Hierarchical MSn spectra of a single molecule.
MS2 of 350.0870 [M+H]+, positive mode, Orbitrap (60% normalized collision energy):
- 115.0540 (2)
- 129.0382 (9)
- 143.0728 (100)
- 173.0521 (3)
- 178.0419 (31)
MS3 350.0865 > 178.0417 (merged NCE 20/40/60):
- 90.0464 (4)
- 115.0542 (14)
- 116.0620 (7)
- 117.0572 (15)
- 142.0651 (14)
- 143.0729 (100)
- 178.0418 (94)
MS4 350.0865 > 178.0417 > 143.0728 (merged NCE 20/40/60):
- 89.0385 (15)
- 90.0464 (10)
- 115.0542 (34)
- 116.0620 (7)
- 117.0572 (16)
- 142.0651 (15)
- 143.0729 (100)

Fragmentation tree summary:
C17H15ClF2N3O+ -(C7H6F2N2O)-> C10H9ClN+ -(Cl)-> C10H9N+
FORMULA: C17H14ClF2N3O
SMILES: O=C(NCCc1c[nH]c2ccc(Cl)cc12)C(F)(F)c1cccnc1
